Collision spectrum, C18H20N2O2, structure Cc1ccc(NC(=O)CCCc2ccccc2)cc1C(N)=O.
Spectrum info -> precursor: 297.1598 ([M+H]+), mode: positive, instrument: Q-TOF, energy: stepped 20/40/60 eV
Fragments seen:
91.0545 ... 32 C7H7+
93.0577 ... 10 C6H7N+
108.0812 ... 11 C7H10N+
129.0700 ... 11 C10H9+
147.0809 ... 12 C10H11O+
167.0835 ... 10
182.0967 ... 15
280.1337 ... 100 C18H18NO2+
